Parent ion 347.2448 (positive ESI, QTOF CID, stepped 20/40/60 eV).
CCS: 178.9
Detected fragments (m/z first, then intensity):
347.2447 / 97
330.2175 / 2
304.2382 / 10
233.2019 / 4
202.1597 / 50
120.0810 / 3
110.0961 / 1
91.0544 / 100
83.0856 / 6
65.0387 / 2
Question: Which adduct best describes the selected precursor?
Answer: [M+H]+
Question: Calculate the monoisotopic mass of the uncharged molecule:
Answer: 346.2369
Question: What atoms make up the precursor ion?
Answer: C19H31N4O2+
Question: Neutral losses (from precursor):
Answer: CHNO (isocyanic acid) to 304.2382
Question: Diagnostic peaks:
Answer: 91.0544 = benzyl/tropylium
Question: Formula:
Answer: C19H30N4O2
Question: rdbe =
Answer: 7
Question: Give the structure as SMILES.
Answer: c1ccccc1CN1CC(C)C(N(C)C(=O)C(C)NC(N)=O)C(C)C1
Question: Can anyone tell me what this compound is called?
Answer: N-(1-benzyl-3,5-dimethylpiperidin-4-yl)-2-(carbamoylamino)-N-methylpropanamide
